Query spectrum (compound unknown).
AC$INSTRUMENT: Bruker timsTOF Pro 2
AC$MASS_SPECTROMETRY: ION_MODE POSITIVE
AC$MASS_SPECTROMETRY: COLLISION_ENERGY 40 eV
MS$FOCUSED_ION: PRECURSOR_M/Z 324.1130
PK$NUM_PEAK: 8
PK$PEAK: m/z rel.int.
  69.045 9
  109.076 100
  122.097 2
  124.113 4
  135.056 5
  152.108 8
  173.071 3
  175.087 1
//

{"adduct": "[M+H]+", "formula": "C13H17N5O3S", "smiles": "CNS(=O)(=O)c1ccc(C(=O)NC(C)(C)c2ncc[nH]2)cn1"}
